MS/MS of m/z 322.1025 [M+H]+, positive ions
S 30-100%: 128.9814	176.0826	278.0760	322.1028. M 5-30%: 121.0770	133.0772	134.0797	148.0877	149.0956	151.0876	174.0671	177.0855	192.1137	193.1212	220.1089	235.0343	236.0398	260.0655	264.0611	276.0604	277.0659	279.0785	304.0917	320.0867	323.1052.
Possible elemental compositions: C16H20NO2PS (0.0 ppm), C15H16FN3O2S (+1.5 ppm), C15H13F2N3O3 (+8.5 ppm); 62 CHNOPSFCl formulas within 10 ppm. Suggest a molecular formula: C15H16FN3O2S. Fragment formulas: 278.0760 C13H13FN3OS+; 276.0604 C13H11FN3OS+; 264.0611 C12H11FN3OS+; 260.0655 C13H11FN3S+; 235.0343 C11H8FN2OS+; 220.1089 C11H14N3O2+; 192.1137 C10H14N3O+; 128.9814 C5H2FOS+. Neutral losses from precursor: C4H9NO (morpholine) to 235.0343. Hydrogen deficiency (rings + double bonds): 9. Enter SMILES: Cc1nc(N2CCOCC2)ccc1NC(=O)c1sccc1F. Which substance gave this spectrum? 3-fluoro-N-[2-methyl-6-(morpholin-4-yl)pyridin-3-yl]thiophene-2-carboxamide. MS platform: Bruker timsTOF Pro 2. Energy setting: 40 eV. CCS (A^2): 176.8.
